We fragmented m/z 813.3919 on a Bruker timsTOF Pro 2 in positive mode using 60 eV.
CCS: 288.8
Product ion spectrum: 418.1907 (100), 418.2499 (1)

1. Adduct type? [2M+Na]+
2. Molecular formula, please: C23H26FN3O2
